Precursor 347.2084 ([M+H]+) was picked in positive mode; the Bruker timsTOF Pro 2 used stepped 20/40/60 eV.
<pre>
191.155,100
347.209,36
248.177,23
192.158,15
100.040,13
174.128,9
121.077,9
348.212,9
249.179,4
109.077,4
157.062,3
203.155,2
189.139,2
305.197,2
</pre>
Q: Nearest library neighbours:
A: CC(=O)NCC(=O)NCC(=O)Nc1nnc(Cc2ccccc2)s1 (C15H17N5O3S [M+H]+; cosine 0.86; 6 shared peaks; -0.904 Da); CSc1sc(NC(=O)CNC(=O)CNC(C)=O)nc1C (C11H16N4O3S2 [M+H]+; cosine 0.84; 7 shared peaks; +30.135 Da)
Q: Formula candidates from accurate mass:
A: C18H26N4O3 (+1.8 ppm), C12H27N8O2P (+4.8 ppm), C13H26F4N4O2 (+5.6 ppm), C23H26N2O (-9.8 ppm); 28 CHNOPSFCl formulas within 10 ppm
Q: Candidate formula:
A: C18H26N4O3
Q: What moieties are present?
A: amide, aniline nitrogen, benzene ring
Q: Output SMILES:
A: CC(=O)NCC(=O)NCC(=O)Nc1cccc(N2CCCCCC2)c1
